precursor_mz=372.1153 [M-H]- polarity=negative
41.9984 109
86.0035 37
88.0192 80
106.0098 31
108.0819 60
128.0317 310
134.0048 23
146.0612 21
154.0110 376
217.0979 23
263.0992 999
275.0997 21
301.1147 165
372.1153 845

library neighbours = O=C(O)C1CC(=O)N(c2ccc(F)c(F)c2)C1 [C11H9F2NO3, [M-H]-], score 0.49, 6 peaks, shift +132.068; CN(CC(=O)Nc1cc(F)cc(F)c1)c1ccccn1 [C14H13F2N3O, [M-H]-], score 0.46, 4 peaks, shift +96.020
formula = C19H17F2N3O3
smiles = C#CCNC(=O)C(=O)c1c(C)c(C(=O)Nc2ccc(F)c(F)c2)n(C)c1C
name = GLP-26
instrument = Orbitrap ID-X, MSn scans merged into one pseudo-MS2
collision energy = NCE 20/30/40/60 merged
